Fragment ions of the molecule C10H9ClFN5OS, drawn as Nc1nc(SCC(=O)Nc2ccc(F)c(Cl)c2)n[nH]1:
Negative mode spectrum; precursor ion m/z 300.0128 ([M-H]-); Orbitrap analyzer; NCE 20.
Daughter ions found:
115.0078[4] 144.0014[8] 155.0025[100] 226.0292[62] 300.0119[45]
